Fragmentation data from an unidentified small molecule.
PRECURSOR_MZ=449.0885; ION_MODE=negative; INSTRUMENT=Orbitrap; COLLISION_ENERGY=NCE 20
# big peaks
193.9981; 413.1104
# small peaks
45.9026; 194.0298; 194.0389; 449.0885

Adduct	[M+Cl]-
Formula	C17H18ClF3N6O
Smiles	C1CN(C)CCN1c1ncc(NC(=O)Nc2ccc(Cl)c(C(F)(F)F)c2)cn1
